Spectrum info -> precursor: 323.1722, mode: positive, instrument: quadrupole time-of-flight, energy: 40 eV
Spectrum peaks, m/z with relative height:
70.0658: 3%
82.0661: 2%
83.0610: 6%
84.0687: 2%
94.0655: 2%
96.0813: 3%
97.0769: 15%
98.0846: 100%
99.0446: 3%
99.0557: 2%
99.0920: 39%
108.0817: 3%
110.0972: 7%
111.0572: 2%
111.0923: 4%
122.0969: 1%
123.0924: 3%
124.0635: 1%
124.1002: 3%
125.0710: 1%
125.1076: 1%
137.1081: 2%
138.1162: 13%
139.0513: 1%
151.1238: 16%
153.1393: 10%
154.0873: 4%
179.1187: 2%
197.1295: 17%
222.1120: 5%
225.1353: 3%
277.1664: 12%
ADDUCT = [M+H]+
PRECURSOR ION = C15H23N4O4+
FRAGMENTS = 197.1295 C10H17N2O2+; 151.1238 C9H15N2+; 99.0920 C5H11N2+; 98.0846 C5H10N2+; 97.0769 C5H9N2+
FORMULA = C15H22N4O4
RDBE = 7
GROUPS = carboxylic acid; amide; tertiary amine; piperazine
SMILES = Cc1cc(NC(=O)CN2CCN(C(C(=O)O)C3CC3)CC2)no1
